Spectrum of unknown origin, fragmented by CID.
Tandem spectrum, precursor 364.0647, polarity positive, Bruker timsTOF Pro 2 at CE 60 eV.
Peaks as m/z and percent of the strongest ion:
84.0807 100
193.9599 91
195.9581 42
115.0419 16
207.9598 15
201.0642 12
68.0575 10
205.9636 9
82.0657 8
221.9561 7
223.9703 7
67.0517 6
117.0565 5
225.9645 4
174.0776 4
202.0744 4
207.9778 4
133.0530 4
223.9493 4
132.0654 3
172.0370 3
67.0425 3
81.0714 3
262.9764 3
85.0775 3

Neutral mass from [M+H]+: 364.0647 - 1.0073 = 363.0574 Da.
Elemental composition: C16H18BrN3O2, -2.2 ppm, RDBE 9.
Given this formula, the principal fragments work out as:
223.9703 C9H7BrNO+, loss of C7H12N2O
221.9561 C9H5BrNO+, loss of C7H14N2O
201.0642 C11H9N2O2+, loss of C5H10BrN
193.9599 C8H5BrN+, loss of C8H14N2O2
115.0419 C8H5N+, loss of C8H14BrN2O2
84.0807 C5H10N+, loss of C11H9BrN2O2; tetrahydropyridinium (piperidine type)
82.0657 C5H8N+, loss of C11H11BrN2O2
Fragments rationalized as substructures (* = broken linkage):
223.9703 *c1cc(=O)[nH]c2c(Br)cccc12
221.9561 *c1cc(=O)[nH]c2c(Br)cccc12
201.0642 *c1cccc2c(C(=O)N(*)C)cc(=O)[nH]c12
84.0807 *C1CCNCC1
Our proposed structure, CN(C(=O)c1cc(=O)[nH]c2c(Br)cccc12)C1CCNCC1, matches the formula C16H18BrN3O2.
